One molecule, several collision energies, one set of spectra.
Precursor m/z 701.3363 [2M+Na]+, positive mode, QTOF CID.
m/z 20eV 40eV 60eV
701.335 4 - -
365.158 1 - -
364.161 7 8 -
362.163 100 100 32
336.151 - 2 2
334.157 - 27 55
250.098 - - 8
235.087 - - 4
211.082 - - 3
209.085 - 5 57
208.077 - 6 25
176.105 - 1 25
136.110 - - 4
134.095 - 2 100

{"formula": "C15H25N5O2S", "smiles": "CC1CC(C)CN(C(=O)CSc2nnnn2C2CCOCC2)C1"}
